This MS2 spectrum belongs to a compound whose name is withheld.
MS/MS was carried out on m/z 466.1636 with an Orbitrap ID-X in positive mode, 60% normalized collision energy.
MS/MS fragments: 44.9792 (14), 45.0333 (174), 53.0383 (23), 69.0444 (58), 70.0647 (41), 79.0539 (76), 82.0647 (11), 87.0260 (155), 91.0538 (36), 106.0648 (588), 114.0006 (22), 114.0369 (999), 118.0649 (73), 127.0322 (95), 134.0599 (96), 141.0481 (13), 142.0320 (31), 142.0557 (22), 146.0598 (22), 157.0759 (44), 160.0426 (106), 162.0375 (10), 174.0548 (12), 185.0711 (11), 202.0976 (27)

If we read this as [M+H]+, the neutral should be 466.1636 - 1.0073 = 465.1563 Da.
Accurate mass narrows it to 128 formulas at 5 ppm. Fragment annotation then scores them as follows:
C16H28ClN7O5S +0.4 ppm, 100%
C15H28N7O6PS +0.8 ppm, 100%
C21H27N3O7S -1.4 ppm, 100%
Equal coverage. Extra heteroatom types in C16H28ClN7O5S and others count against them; C21H27N3O7S stands (-1.4 ppm, RDBE 10).
Product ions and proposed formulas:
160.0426 C6H10NO2S+, loss of C15H18N2O5
134.0599 C8H8NO+, loss of C13H20N2O6S
127.0322 C5H7N2S+, loss of C16H21NO7
118.0649 C8H8N+, loss of C13H20N2O7S
114.0369 C5H8NS+, loss of C16H20N2O7
106.0648 C7H8N+, loss of C14H20N2O7S
87.0260 C4H7S+, loss of C17H21N3O7
79.0539 C6H7+, loss of C15H21N3O7S
45.0333 C2H5O+, loss of C19H23N3O6S
Suggested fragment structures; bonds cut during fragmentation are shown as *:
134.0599 *C(=O)C(N)c1ccccc1
106.0648 *C(N)c1ccccc1
79.0539 *c1ccccc1
Identification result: bacampicillin (C21H27N3O7S) with SMILES CCOC(=O)OC(C)OC(=O)C1N2C(=O)C(NC(=O)C(N)c3ccccc3)C2SC1(C)C.
Any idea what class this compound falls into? Lactams / Beta lactams
